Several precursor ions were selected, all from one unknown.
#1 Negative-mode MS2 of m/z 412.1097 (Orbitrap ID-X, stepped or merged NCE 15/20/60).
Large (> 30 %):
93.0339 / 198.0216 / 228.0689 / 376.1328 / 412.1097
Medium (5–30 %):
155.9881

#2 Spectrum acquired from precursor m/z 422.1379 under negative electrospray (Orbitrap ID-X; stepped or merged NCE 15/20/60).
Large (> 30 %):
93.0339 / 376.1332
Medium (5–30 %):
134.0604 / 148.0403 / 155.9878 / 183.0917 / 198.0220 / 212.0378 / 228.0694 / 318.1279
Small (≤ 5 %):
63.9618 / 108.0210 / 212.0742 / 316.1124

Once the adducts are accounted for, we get 377.1403 from 412.1097 as [M+Cl]-; 377.1397 from 422.1379 as [M+HCOO]-.
formula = C18H23N3O4S
fragments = from the [M+Cl]- precursor, 376.1328 C18H22N3O4S-, 228.0689 C10H14NO3S-
smiles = CCC(C)NS(=O)(=O)c1ccc(OCC(=O)NCc2ccncc2)cc1
